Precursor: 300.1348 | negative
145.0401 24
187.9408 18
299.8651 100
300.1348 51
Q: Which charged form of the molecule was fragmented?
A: [M-H]-
Q: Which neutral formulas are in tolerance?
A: C8H23N5O5S (+0.3 ppm), C16H19N3O3 (-1.9 ppm), C9H19N9OS (-4.2 ppm); 15 CHNOPSFCl formulas within 5 ppm
Q: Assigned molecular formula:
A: C16H19N3O3
Q: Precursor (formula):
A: C16H18N3O3-
Q: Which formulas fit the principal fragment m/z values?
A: 145.0401 C8H5N2O-
Q: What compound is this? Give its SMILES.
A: O=C(CC1NCCCC1O)Cn1cnc2ccccc2c1=O
Q: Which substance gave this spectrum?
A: Febrifugine
Q: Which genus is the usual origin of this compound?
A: Hydrangea
Q: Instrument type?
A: Orbitrap ID-X
Q: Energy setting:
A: NCE 20
